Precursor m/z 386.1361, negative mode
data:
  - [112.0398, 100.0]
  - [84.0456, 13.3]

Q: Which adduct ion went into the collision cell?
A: [M+HCOO]-
Q: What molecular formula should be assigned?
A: C18H19N3O4
Q: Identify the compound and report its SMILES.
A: CNC(=O)C1CC(=O)N(C2CN(C(=O)c3cc4ccccc4o3)C2)C1
Q: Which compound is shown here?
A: 1-[1-(1-benzofuran-2-carbonyl)azetidin-3-yl]-N-methyl-5-oxopyrrolidine-3-carboxamide
Q: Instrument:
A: Bruker timsTOF Pro 2
Q: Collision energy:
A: 40 eV
Q: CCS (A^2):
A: 193.9
